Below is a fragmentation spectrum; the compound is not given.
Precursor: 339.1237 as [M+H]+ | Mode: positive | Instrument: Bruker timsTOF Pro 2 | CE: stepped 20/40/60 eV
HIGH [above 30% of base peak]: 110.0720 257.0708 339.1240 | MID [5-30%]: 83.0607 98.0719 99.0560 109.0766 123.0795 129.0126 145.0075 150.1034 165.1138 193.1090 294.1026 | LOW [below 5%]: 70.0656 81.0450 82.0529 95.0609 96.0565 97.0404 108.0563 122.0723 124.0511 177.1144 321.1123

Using [M+H]+, the arithmetic 339.1237 - 1.0073 gives 338.1164 Da for M.
Mass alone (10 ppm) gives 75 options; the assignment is C13H18N6O3S, error +0.9 ppm, RDBE 8.
Candidate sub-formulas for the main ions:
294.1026 C12H16N5O2S+, loss of formamide (or NH3 + CO) (CH3NO)
257.0708 C9H13N4O3S+, loss of C4H6N2
165.1138 C8H13N4+, loss of C5H6N2O3S
150.1034 C8H12N3+, loss of C5H7N3O3S
145.0075 C4H5N2O2S+, loss of C9H14N4O
110.0720 C5H8N3+, loss of C8H11N3O3S
83.0607 C4H7N2+, loss of C9H12N4O3S
Rough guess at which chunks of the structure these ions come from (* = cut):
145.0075 *S(=O)(=O)c1ccnn1C
110.0720 *CN(*)c1ccnn1C
It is 1-methyl-N-[1-(1-methyl-1H-pyrazol-5-yl)-2-oxopiperidin-3-yl]-1H-pyrazole-5-sulfonamide, C13H18N6O3S; SMILES string Cn1nccc1N1CCCC(NS(=O)(=O)c2ccnn2C)C1=O.
